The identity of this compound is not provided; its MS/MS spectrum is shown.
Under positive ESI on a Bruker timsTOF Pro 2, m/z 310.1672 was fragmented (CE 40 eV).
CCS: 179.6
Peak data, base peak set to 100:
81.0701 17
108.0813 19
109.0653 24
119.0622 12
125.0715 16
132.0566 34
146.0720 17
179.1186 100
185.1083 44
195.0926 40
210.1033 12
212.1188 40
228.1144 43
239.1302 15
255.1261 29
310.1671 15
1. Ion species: [M+H]+
2. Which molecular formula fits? C17H19N5O
3. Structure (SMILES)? c1(C#N)ccncc1N1CC2CCCC2(c2nnc(CC)o2)C1
